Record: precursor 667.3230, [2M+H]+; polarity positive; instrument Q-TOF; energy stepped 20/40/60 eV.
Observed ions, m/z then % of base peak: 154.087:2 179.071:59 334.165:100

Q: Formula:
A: C18H23NO5
Q: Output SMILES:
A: COc1cc(C)c(C(=O)N2CC3CCCC3(C(=O)O)C2)cc1OC
